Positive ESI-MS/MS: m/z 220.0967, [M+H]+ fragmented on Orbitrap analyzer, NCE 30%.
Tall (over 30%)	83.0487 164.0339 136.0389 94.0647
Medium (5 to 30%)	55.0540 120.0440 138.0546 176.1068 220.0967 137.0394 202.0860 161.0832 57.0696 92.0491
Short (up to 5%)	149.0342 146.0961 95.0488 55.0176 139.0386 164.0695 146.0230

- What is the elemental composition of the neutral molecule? C12H13NO3
- Tentative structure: CC1CC1C(=O)Nc1ccc(C(=O)O)cc1
